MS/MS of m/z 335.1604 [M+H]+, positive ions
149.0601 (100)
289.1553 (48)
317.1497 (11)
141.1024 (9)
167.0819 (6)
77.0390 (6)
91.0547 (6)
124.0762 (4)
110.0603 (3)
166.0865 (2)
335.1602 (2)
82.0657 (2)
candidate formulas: C17H22N2O5 (+0.8 ppm), C15H24F2N2O2S (+1.4 ppm), C12H23ClF4N4 (-4.8 ppm), C17H25ClF2O2 (+6.0 ppm), C21H22N2S (+8.2 ppm); 50 CHNOPSFCl formulas within 10 ppm
formula: C17H22N2O5
smiles: CNC(=O)C1CCC(C(=O)O)N(C(=O)c2occ3c2CCCC3)C1
instrument: Bruker timsTOF Pro 2
collision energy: stepped 20/40/60 eV
ccs: 175.2
